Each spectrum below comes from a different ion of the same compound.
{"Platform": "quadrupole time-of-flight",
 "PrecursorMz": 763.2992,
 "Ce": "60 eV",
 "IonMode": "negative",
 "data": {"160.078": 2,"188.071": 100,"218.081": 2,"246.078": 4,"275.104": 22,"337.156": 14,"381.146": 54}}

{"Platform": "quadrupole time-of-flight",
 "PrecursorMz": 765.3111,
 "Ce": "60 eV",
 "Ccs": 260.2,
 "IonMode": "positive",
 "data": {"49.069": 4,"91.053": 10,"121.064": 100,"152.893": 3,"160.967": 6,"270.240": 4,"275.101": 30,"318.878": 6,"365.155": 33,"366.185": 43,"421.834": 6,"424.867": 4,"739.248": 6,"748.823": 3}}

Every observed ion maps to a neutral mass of 382.1532 from 763.2992 as [2M-H]-, 382.1519 from 765.3111 as [2M+H]+.
Provide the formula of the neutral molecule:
C21H22N2O5
Fragment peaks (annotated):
from the [2M-H]- precursor, 381.146 C21H21N2O5-, 337.156 C20H21N2O3-, 275.104 C14H15N2O4-, 246.078 C13H12NO4-, 188.071 C11H10NO2-
Q: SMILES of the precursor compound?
COc1ccc(CN2CC(C(=O)NCc3cccc(C(=O)O)c3)CC2=O)cc1
